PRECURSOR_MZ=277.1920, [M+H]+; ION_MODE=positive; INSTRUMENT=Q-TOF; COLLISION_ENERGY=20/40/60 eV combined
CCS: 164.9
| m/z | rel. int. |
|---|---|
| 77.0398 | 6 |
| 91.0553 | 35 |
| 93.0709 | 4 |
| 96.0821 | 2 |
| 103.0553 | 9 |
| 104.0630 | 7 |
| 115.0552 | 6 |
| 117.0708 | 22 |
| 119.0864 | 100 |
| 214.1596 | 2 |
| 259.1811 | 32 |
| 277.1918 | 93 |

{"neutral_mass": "276.1838", "precursor_ion": "C16H25N2O2+", "neutral_losses": "H2O (water) to 259.1811", "formula": "C16H24N2O2", "groups": "amide, alcohol, tertiary amine, benzene ring, piperidine", "smiles": "c1ccc(CN2CCCC(O)(CC(N)=O)C2)c(CC)c1", "name": "2-{1-[(2-ethylphenyl)methyl]-3-hydroxypiperidin-3-yl}acetamide"}
